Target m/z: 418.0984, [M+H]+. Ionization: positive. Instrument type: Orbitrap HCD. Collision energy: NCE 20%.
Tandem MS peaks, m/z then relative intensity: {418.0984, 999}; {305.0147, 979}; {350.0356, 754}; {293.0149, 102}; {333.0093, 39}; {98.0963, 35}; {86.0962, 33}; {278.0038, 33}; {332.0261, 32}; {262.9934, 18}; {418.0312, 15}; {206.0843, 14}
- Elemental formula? C20H20ClN3O3S
- Molecular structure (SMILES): O=C(CN1N=C(c2ccccc2)c2cc(Cl)ccc2S1(=O)=O)NC1CCCC1
